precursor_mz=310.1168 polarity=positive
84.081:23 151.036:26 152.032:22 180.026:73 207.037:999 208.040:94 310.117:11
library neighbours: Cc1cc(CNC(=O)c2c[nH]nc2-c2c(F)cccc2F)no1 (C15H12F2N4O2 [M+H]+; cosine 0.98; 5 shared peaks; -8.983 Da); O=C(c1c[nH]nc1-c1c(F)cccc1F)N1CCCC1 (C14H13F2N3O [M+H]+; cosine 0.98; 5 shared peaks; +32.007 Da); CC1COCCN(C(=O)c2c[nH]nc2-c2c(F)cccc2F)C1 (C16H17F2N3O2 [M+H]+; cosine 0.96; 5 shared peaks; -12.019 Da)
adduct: [M+H]+
candidate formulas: C15H14F3N3O (+2.0 ppm), C9H16FN5O6 (+3.4 ppm), C8H11F4N9 (+7.0 ppm), C11H21Cl2N5O (-9.0 ppm); 41 CHNOPSFCl formulas within 10 ppm
formula: C15H14F3N3O
fragments: 207.037 C10H5F2N2O+
smiles: O=C(c1c[nH]nc1-c1c(F)cccc1F)N1CCCC1CF
instrument: Bruker timsTOF Pro 2
collision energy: 40 eV
ccs: 162.6
